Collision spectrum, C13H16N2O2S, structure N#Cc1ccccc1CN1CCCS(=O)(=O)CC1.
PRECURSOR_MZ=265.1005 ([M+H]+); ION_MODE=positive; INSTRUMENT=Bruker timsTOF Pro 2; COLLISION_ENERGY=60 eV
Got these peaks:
"Ion m/z","rel. int.","assignment"
"89.040","1.00","C7H5+"
"90.035","0.07",""
"116.050","0.99","C8H6N+"
"118.066","0.02","C8H8N+"
